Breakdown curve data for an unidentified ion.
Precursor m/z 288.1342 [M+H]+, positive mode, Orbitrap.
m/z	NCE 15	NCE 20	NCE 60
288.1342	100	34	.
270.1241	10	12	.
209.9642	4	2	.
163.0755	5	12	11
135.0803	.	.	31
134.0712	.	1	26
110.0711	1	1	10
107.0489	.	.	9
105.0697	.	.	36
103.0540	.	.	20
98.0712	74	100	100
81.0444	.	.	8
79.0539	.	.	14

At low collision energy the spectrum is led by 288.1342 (C15H18N3O3+); at high energy, 98.0712 (C4H8N3+) takes over.
Question: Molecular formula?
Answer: C15H17N3O3
Question: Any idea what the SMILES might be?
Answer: COc1ccc2c(c1)CC(C(=O)Nc1cc(C)[nH]n1)CO2
